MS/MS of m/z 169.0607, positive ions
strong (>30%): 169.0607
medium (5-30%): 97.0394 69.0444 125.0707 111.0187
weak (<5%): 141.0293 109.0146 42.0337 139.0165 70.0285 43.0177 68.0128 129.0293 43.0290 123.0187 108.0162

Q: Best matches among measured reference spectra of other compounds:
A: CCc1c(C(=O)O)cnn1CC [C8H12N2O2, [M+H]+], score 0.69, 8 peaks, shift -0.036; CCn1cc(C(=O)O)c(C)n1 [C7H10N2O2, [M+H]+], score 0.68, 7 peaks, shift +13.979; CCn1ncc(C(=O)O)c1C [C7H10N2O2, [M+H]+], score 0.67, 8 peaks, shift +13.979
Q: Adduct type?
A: [M+H]+
Q: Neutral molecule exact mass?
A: 168.0535
Q: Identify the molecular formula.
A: C7H8N2O3
Q: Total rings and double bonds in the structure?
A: 5
Q: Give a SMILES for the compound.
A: O=C(O)c1cnn2c1OCCC2
Q: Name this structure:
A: 6,7-DIHYDRO-5H-PYRAZOLO[5,1-B][1,3]OXAZINE-3-CARBOXYLIC ACID
Q: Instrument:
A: Orbitrap ID-X
Q: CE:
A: stepped or merged NCE 15/20/30/60
